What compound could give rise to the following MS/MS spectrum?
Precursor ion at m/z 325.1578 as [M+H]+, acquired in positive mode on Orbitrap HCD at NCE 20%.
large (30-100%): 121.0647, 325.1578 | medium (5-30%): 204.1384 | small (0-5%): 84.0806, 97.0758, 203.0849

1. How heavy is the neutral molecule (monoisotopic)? 324.1508
2. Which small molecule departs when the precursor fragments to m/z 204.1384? C3H7NO2S
3. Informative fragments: 84.0806 = tetrahydropyridinium (piperidine type)
4. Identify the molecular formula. C16H24N2O3S
5. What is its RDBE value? 6
6. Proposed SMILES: c1c(CN2CCCC(NS(=O)(=O)C3CC3)C2)cccc1OC
